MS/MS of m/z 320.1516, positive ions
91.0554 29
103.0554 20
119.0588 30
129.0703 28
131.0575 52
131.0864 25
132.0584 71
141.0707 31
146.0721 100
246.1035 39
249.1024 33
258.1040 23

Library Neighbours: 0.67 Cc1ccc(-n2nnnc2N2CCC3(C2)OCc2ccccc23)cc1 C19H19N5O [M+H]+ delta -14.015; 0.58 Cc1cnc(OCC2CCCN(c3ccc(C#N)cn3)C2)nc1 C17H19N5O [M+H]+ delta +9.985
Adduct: [M+H]+
Formula: C18H17N5O
Rdbe: 13
Groups: benzene ring, pyrrolidine
Smiles: c1ccc(-n2nnnc2N2CCC3(C2)OCc2ccccc23)cc1
Name: 1'-(1-phenyl-1H-1,2,3,4-tetrazol-5-yl)-3H-spiro[2-benzofuran-1,3'-pyrrolidine]
Instrument: Bruker timsTOF Pro 2
Collision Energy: 40 eV
